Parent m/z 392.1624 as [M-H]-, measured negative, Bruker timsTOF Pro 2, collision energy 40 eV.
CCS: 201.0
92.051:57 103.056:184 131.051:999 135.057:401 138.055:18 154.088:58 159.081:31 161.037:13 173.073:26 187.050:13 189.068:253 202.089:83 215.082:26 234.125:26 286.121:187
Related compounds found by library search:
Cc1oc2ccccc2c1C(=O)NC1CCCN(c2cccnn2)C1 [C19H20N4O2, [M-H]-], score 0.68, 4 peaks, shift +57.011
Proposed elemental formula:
C22H23N3O4
Major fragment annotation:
286.121 C15H16N3O3-; 189.068 C10H9N2O2-; 135.057 C7H7N2O-; 131.051 C9H7O-; 103.056 C8H7-
Calc. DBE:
13
Best-matching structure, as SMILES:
CCN(CCC(=O)Nc1ccc(C(N)=O)cc1)C(=O)C1=Cc2ccccc2OC1
